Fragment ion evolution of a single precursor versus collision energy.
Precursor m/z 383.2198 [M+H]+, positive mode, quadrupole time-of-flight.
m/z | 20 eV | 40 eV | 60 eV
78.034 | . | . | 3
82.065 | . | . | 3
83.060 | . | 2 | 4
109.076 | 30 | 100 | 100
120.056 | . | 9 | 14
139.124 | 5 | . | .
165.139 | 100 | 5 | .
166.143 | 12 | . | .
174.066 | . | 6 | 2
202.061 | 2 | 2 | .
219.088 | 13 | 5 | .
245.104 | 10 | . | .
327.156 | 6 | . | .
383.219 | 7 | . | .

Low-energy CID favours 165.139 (C10H17N2+), whereas high-energy CID favours 109.076 (C6H9N2+).
{"fragments": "245.104 C12H13N4O2+; 219.088 C10H11N4O2+; 165.139 C10H17N2+; 120.056 C6H6N3+; 109.076 C6H9N2+", "formula": "C20H26N6O2", "smiles": "Cc1nn(C(C)(C)C)cc1C(C)NC(=O)CCc1nc(-c2ccccn2)no1"}
